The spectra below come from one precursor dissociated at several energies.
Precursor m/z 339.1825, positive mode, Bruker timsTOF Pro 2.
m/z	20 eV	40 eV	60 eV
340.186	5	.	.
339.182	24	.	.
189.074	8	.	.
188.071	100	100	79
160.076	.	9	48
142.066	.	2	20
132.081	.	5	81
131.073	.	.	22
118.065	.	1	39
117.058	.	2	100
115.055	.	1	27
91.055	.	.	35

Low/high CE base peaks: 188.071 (C11H10NO2+) / 117.058 (C8H7N+).
- Adduct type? [M+H]+
- Exercise: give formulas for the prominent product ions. 188.071 C11H10NO2+, 160.076 C10H10NO+, 142.066 C10H8N+, 132.081 C9H10N+, 131.073 C9H9N+, 118.065 C8H8N+, 117.058 C8H7N+, 115.055 C9H7+
- Molecular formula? C19H22N4O2
- Which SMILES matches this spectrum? Cc1ccc(NC(=O)c2ccc3c(c2)CCC(=O)N3C)c(N(C)C)n1
- Compound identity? N-[2-(dimethylamino)-6-methylpyridin-3-yl]-1-methyl-2-oxo-1,2,3,4-tetrahydroquinoline-6-carboxamide
